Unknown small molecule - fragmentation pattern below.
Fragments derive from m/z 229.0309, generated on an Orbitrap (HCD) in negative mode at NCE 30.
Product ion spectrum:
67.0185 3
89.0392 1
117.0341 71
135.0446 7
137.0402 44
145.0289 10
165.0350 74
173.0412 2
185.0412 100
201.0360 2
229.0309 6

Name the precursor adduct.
[M-H]-
Which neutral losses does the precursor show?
CO2 (carbon dioxide) to 185.0412
Which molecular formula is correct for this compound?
C10H8F2O4
Tentative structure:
FC(F)Oc1ccc2c(c1)OC(C(=O)O)C2
Compound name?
6-(difluoromethoxy)-2,3-dihydro-1-benzofuran-2-carboxylic acid
